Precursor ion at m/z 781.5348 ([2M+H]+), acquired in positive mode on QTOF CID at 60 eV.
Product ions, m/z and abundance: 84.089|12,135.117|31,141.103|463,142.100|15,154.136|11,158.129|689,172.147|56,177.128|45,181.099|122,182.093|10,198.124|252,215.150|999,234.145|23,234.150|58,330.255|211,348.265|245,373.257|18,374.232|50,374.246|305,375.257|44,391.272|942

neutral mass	390.2631
formula	C21H34N4O3
fragments	391.272 C21H35N4O3+; 374.246 C21H32N3O3+; 348.265 C20H34N3O2+; 330.255 C20H32N3O+; 215.150 C9H19N4O2+; 198.124 C9H16N3O2+; 158.129 C7H16N3O+; 141.103 C7H13N2O+
smiles	C1CCN(C(N)=O)CC1CNC(=O)CNC(=O)CC12CC3CC(CC(C3)C1)C2
name	3-({2-[2-(adamantan-1-yl)acetamido]acetamido}methyl)piperidine-1-carboxamide
